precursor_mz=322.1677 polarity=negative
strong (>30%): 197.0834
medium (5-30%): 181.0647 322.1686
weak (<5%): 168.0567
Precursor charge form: [M-H]-. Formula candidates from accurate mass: C18H21N5O (+1.1 ppm), C17H26ClN3O (-4.5 ppm), C12H23F2N5O3 (-5.9 ppm), C15H25N5OS (-9.3 ppm), C18H26FNOS (+9.5 ppm); 22 CHNOPSFCl formulas within 10 ppm. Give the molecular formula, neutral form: C18H21N5O. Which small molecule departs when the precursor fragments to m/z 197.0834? C7H11NO. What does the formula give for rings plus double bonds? 11. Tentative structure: N#Cc1cccc(-c2c[nH]c(CNC(=O)NC3CCCCC3)n2)c1. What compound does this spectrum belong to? 3-{[4-(3-cyanophenyl)-1H-imidazol-2-yl]methyl}-1-cyclohexylurea. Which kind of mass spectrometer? Bruker timsTOF Pro 2. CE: stepped 20/40/60 eV. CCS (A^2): 182.3.
